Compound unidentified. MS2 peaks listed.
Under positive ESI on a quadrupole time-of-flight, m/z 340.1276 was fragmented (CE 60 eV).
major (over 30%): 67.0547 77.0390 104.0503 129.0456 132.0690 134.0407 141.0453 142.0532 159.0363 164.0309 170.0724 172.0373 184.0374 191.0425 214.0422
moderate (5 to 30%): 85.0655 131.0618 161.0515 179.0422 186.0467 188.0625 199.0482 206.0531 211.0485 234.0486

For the [M+H]+ case the neutral comes to 340.1276 - 1.0073 = 339.1203 Da.
Elemental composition C16H16F3N3O2 (+2.5 ppm, RDBE 9), picked from 64 formulas within 10 ppm.
Peak-by-peak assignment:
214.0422 C8H6F2N3O2+, loss of C8H11F
211.0485 C10H6F3N2+, loss of C6H11NO2
186.0467 C10H5FN3+, loss of C6H12F2O2
77.0390 C6H5+, loss of C10H12F3N3O2; phenyl
67.0547 C5H7+, loss of C11H10F3N3O2
Structural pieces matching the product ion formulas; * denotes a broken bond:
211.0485 *c1cnn(-c2ccccc2)c1C(F)(F)F
77.0390 *c1ccccc1
Identification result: N-[1-phenyl-5-(trifluoromethyl)-1H-pyrazol-4-yl]oxane-3-carboxamide (C16H16F3N3O2) with SMILES O=C(Nc1cnn(-c2ccccc2)c1C(F)(F)F)C1CCCOC1.
